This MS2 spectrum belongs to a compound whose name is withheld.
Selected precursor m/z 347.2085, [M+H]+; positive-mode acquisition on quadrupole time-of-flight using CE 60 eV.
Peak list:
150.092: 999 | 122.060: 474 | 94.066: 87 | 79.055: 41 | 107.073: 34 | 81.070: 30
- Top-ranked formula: C18H26N4O3
- SMILES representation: CCn1c(C)cc(C(=O)NCC2CC(c3nc(C)no3)CC2O)c1C
